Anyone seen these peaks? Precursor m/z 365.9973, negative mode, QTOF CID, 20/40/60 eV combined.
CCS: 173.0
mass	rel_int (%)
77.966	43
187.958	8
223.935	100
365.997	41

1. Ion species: [M-H]-
2. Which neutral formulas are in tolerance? C13H15Cl2NO5S (-0.6 ppm), C14H16Cl2FNOS2 (+3.1 ppm), C13H13F3NO2PS2 (-8.6 ppm); 147 CHNOPSFCl formulas within 10 ppm
3. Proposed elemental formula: C13H15Cl2NO5S
4. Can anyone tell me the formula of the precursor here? C13H14Cl2NO5S-
5. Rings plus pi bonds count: 6
6. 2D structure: O=C(O)C1(CNS(=O)(=O)c2c(Cl)cccc2Cl)CCOCC1
7. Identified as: 4-[(2,6-dichlorobenzenesulfonamido)methyl]oxane-4-carboxylic acid
